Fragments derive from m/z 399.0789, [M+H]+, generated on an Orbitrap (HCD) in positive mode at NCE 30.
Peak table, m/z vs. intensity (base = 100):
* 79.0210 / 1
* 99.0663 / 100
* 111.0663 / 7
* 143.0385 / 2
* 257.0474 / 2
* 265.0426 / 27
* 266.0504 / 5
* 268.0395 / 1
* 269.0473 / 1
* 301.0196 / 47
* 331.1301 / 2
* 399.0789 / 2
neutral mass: 398.0717
precursor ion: C18H16ClN6OS+
formula: C18H15ClN6OS
rdbe: 14
smiles: Cc1nnc(SCc2nc3ccccc3c(=O)n2-c2ccccc2Cl)n1N
